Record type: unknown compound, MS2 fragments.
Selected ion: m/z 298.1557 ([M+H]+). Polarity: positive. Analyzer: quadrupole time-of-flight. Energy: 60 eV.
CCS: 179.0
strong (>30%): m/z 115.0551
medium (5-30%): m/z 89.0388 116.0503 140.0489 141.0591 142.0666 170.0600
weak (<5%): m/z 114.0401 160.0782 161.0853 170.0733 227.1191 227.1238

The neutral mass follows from [M+H]+ as 298.1557 - 1.0073 = 297.1484 Da.
10 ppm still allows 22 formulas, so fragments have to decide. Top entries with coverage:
C17H19N3O2 +2.3 ppm, 98%
C10H16FN9O +7.5 ppm, 94%
C12H17F2N7 -9.8 ppm, 94%
m/z 161.0853: C10H11NO+ (C17H19N3O2); unassigned (C12H17F2N7).
Best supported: C17H19N3O2, mass error +2.3 ppm, RDBE 10.
Identify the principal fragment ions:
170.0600 C11H8NO+, loss of C6H12N2O
142.0666 C10H8N+, loss of C7H12N2O2
141.0591 C10H7N+, loss of C7H13N2O2
140.0489 C10H6N+, loss of C7H14N2O2
116.0503 C8H6N+, loss of C9H14N2O2
115.0551 C9H7+, loss of C8H13N3O2
89.0388 C7H5+, loss of C10H15N3O2
The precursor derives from 1-[4-(2,4-dimethyl-3-oxopiperazine-1-carbonyl)phenyl]cyclopropane-1-carbonitrile (C17H19N3O2), SMILES CC1C(=O)N(C)CCN1C(=O)c1ccc(C2(C#N)CC2)cc1.
